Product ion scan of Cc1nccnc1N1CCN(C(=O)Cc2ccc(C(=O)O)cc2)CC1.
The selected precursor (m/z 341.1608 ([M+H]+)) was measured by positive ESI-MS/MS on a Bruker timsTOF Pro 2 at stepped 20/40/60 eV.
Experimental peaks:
- ABUNDANT [above 30% of base peak]: 136.088 [C7H10N3+] 145.029 [C9H5O2+] 179.130 [C9H15N4+] 341.161 [C18H21N4O3+]
- LESS ABUNDANT [5-30%]: 95.061 [C5H7N2+] 107.050 [C7H7O+] 135.045 [C8H7O2+] 323.151 [C18H19N4O2+]
